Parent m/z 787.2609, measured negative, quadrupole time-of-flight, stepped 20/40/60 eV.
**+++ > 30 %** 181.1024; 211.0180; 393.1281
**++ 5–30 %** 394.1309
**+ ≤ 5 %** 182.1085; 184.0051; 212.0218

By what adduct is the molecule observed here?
[2M-H]-
What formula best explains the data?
C22H22N2O3S
Note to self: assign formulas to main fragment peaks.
393.1281 C22H21N2O3S-; 211.0180 C8H7N2O3S-; 181.1024 C14H13-
Anyone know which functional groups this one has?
amide; sulfonamide; benzene ring
Deduced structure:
CC(CNS(=O)(=O)c1ccc(C(N)=O)cc1)(c1ccccc1)c1ccccc1
